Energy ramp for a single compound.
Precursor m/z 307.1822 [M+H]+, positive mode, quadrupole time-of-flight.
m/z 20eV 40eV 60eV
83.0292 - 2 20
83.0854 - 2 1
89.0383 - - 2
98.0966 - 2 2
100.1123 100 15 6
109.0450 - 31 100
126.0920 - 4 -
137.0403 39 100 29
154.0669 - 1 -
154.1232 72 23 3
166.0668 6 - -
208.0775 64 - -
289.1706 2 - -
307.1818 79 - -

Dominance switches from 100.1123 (C6H14N+) to 109.0450 (C7H6F+) across the collision energy range.
Question: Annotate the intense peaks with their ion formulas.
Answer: 208.0775 C11H11FNO2+, 154.1232 C9H16NO+, 137.0403 C8H6FO+, 109.0450 C7H6F+, 100.1123 C6H14N+
Question: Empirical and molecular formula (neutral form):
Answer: C17H23FN2O2
Question: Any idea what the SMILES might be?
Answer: c1cc(C)c(C(=O)NCCC(=O)N2CCCCCC2)cc1F
Question: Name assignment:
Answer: N-[3-(azepan-1-yl)-3-oxopropyl]-5-fluoro-2-methylbenzamide
